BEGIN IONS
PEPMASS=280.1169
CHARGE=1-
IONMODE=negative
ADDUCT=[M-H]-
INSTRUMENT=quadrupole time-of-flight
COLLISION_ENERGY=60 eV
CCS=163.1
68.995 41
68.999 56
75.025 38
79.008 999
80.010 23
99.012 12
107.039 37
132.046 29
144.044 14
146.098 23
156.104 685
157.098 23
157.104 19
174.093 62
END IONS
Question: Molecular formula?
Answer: C12H18F3NO3
Question: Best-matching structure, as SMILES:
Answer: C1CC(NC(=O)CCC(F)(F)F)(C(=O)O)CCC1C
